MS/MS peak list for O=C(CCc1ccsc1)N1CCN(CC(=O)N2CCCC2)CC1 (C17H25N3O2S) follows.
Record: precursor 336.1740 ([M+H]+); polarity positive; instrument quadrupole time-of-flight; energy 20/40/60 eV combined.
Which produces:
```
{99.0923, 1000} "C5H11N2+"
{336.1743, 954} "C17H26N3O2S+"
{237.1060, 637} "C12H17N2OS+"
{198.1607, 610} "C10H20N3O+"
{97.0113, 516} "C5H5S+"
{111.0270, 200} "C6H7S+"
{70.0657, 109} "C4H8N+"
{182.0645, 90} "C9H12NOS+"
{208.0795, 49} "C11H14NOS+"
{84.0684, 44} "C4H8N2+"
{239.1038, 41}
{194.0642, 35} "C10H12NOS+"
{82.0656, 27} "C5H8N+"
{99.0071, 26}
{127.0873, 23} "C6H11N2O+"
```
CCS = 180.6
